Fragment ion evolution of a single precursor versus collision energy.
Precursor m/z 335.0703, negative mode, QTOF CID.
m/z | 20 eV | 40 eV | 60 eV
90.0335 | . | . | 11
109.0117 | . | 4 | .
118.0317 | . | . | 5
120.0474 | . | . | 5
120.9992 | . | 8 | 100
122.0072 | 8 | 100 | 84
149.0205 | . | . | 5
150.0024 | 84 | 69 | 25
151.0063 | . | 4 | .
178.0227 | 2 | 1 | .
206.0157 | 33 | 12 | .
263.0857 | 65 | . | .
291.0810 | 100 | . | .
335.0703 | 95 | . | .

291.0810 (C14H15N2O3S-) rules the low-energy spectrum, and 120.9992 (C6H3NS-) rules the high-energy one.
Adduct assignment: [M-H]-. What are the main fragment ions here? 291.0810 C14H15N2O3S-, 263.0857 C13H15N2O2S-, 206.0157 C9H6N2O2S-, 150.0024 C7H4NOS-, 122.0072 C6H4NS-, 120.9992 C6H3NS-, 90.0335 C6H4N-. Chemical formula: C15H16N2O5S. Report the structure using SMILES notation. O=C(O)CN(C(=O)c1ncoc1-c1cccs1)C1CCOCC1. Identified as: 2-[N-(oxan-4-yl)-1-[5-(thiophen-2-yl)-1,3-oxazol-4-yl]formamido]acetic acid.
